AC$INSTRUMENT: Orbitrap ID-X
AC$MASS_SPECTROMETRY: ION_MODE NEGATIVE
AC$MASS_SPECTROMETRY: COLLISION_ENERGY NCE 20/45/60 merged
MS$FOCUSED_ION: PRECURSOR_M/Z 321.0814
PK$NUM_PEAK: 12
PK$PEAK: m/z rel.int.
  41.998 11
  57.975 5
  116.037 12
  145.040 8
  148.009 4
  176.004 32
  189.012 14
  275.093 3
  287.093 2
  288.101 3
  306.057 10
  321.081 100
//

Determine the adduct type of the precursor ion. [M-H]-
neutral_monoisotopic_mass: 322.0888
Which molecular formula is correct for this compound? C17H14N4OS
Key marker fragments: 41.998 = cyanate
Give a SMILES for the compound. Cn1c(CSc2nc(=O)c3ccccc3[nH]2)nc2ccccc21
